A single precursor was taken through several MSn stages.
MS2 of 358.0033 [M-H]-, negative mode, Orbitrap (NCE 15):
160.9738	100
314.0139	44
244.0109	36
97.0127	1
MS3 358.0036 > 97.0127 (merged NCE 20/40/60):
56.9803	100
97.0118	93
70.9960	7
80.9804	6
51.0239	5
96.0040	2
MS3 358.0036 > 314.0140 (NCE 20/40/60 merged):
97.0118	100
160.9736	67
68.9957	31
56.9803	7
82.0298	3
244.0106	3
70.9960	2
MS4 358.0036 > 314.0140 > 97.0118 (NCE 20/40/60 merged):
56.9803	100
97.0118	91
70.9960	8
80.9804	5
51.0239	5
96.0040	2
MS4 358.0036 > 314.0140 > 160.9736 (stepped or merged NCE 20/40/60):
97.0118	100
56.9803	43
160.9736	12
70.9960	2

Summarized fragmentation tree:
C11H11F3NO5S2- -(CO2)-> C10H11F3NO3S2- -(C5H6F3NO3S)-> C5H5S-
C11H11F3NO5S2- -(CO2)-> C10H11F3NO3S2- -(C5H6F3NO)-> C5H5O2S2-
{"formula": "C11H12F3NO5S2", "smiles": "c1(C(=O)O)scc(C)c1S(=O)(=O)N1CCC(O)(C(F)(F)F)C1"}
